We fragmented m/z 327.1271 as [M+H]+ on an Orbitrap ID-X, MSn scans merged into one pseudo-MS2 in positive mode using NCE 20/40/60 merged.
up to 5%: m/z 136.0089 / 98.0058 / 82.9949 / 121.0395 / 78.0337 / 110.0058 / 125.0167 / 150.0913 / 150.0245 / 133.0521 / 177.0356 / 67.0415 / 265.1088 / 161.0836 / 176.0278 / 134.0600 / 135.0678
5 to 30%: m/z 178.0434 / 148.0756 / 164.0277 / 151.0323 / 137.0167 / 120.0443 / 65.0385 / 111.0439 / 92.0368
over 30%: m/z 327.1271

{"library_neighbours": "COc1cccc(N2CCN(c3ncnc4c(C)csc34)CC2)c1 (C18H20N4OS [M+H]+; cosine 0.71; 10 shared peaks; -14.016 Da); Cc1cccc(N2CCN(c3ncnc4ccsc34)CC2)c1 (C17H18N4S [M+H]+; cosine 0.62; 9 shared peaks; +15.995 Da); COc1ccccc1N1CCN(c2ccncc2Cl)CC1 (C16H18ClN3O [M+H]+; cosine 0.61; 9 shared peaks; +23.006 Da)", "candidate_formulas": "C13H23FO6S (-0.3 ppm), C17H18N4OS (-0.9 ppm), C17H24ClO2P (-1.3 ppm), C12H22O10 (-4.5 ppm), C8H18F4N4O5 (-4.6 ppm); 26 CHNOPSFCl formulas within 5 ppm", "formula": "C17H18N4OS", "smiles": "COc1cccc(N2CCN(c3nc4cnccc4s3)CC2)c1"}
